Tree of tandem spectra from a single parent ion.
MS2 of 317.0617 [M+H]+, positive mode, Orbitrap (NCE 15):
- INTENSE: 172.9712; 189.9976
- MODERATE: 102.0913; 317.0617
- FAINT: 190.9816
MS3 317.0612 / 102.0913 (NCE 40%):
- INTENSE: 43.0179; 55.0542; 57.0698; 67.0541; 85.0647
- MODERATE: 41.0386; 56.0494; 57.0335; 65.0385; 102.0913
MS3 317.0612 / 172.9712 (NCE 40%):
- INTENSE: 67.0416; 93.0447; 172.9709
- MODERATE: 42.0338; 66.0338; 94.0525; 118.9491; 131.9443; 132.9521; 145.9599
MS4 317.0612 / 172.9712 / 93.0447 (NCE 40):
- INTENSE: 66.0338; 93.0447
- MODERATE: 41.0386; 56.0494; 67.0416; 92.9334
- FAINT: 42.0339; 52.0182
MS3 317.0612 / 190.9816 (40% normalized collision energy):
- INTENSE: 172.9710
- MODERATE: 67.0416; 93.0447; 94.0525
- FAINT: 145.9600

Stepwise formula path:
C11H18BrN4O2+, minus C6H6BrN3O gives C5H12NO+
C11H18BrN4O2+, minus C6H12N2O2 gives C5H6BrN2+, minus BrH gives C5H5N2+
- Which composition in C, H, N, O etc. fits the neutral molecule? C11H17BrN4O2
- Report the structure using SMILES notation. Cn1cc(Br)c(CNC(=O)NC2CCCOC2)n1
